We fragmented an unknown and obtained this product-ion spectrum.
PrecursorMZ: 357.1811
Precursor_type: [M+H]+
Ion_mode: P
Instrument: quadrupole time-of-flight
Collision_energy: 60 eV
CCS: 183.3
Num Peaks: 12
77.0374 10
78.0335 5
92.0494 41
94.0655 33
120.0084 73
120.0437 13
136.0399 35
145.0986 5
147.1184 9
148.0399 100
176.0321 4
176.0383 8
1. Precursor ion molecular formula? C20H25N2O4+
2. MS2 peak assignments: 148.0399 C8H6NO2+; 147.1184 C11H15+; 136.0399 C7H6NO2+; 120.0437 C7H6NO+; 120.0084 C6H2NO2+; 94.0655 C6H8N+; 92.0494 C6H6N+; 77.0374 C6H5+
3. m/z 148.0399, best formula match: C8H6NO2+
4. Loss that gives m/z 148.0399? C12H19NO2
5. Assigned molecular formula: C20H24N2O4
6. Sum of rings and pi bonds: 10
7. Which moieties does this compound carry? ester, amide, benzene ring, pyridine
8. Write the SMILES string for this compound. Cc1cc(C)c(CCNC(=O)COC(=O)c2ccc(C)[nH]c2=O)c(C)c1
